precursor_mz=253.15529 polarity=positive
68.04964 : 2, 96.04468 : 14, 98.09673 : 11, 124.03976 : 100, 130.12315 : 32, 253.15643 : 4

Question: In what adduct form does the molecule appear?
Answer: [M+H]+
Question: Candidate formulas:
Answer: C10H21FN2O4 (-2.1 ppm), C13H20N2O3 (+2.5 ppm), C12H25ClO3 (-4.8 ppm); 5 CHNOPSFCl formulas within 5 ppm
Question: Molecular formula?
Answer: C13H20N2O3
Question: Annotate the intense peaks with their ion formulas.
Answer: 130.12315 C7H16NO+; 124.03976 C6H6NO2+; 98.09673 C6H12N+; 96.04468 C5H6NO+
Question: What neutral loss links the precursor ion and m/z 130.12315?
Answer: C6H5NO2
Question: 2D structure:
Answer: COCC1CCN(C(=O)CCc2ccon2)CC1
Question: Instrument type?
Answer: Orbitrap ID-X
Question: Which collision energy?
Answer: NCE 30%
